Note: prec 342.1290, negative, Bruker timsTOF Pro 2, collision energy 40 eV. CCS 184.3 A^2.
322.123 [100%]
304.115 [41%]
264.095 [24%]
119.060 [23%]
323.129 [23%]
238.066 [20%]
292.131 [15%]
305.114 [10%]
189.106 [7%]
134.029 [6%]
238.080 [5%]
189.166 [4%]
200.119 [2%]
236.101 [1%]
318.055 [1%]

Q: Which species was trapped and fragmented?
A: [M-H]-
Q: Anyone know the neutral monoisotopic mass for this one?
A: 343.1366
Q: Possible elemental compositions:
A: C15H22FN3O3S (-0.9 ppm), C16H15F2N7 (+1.7 ppm), C14H21N3O7 (-4.9 ppm); 60 CHNOPSFCl formulas within 10 ppm
Q: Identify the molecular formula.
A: C15H22FN3O3S
Q: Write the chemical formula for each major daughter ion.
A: 322.123 C15H20N3O3S-; 304.115 C12H19FN3O3S-; 119.060 C7H7N2-
Q: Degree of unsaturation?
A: 6
Q: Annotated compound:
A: N-(cyclopropylmethyl)-6-[3-fluoro-3-(hydroxymethyl)piperidin-1-yl]pyridine-3-sulfonamide
Q: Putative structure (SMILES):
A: O=S(=O)(NCC1CC1)c1ccc(N2CCCC(F)(CO)C2)nc1
